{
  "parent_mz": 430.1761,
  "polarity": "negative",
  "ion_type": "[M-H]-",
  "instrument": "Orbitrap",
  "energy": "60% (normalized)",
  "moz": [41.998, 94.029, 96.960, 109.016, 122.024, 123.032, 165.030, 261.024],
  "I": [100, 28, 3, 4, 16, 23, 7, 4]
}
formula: C25H25N3O4
smiles: COc1cccc(COc2cn(C)c(C(=O)NCCc3c[nH]c4ccccc34)cc2=O)c1
